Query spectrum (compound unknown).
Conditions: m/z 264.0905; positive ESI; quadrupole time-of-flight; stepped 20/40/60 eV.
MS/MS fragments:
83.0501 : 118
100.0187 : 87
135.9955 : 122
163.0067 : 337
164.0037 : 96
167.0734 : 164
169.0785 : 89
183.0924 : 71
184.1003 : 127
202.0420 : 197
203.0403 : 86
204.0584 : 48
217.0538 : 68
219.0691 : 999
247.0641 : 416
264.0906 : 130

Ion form [M+H]+; neutral M computed as 264.0905 - 1.0073 = 263.0832.
formula_candidates=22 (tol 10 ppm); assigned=C13H14ClN3O; error=+2.6 ppm; rdbe=8
Candidate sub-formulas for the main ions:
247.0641 C13H12ClN2O+, loss of ammonia (H3N)
219.0691 C12H12ClN2+, loss of formamide (or NH3 + CO) (CH3NO)
202.0420 C12H9ClN+, loss of CH6N2O
184.1003 C12H12N2+, loss of CH3ClNO
167.0734 C12H9N+, loss of CH6ClN2O
163.0067 C8H4ClN2+, loss of C5H11NO
135.9955 C7H3ClN+, loss of C6H12N2O
100.0187 C7H2N+, loss of C6H13ClN2O
83.0501 C5H7O+, loss of C8H8ClN3
Q: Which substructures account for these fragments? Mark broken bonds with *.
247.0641 *C(=O)C1CN(c2cc(Cl)ccc2C#N)CC1C
219.0691 *C1CN(c2cc(Cl)ccc2C#N)CC1C
184.1003 *c1ccc(C#N)c(N2CC(*)C(C)C2)c1
135.9955 *c1cc(Cl)ccc1C#N
Final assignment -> (3S,4S)-1-(5-chloro-2-cyanophenyl)-4-methylpyrrolidine-3-carboxamide, C13H14ClN3O, CC1CN(c2cc(Cl)ccc2C#N)CC1C(N)=O
WARNING: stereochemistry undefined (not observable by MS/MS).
